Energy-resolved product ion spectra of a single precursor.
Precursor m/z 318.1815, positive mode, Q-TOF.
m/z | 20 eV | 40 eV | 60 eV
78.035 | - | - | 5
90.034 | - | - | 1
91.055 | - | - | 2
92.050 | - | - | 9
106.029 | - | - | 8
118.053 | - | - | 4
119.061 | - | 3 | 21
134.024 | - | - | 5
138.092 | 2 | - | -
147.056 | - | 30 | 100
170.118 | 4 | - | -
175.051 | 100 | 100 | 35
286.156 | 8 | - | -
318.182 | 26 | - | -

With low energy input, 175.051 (C9H7N2O2+) is the prominent product ion; with high energy input, 147.056 (C8H7N2O+) is.
What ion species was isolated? [M+H]+. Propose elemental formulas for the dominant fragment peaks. 175.051 C9H7N2O2+, 147.056 C8H7N2O+, 119.061 C7H7N2+. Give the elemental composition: C17H23N3O3. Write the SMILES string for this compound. COCC1CCCCN(C(=O)c2cn(C)nc2-c2ccoc2)C1.
